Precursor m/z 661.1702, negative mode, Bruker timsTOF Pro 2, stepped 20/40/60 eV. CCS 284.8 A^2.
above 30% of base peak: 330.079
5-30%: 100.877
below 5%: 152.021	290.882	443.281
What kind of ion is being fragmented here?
[2M-H]-
State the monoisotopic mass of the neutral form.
331.0890
Predicted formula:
C14H18FNO5S
Note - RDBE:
6
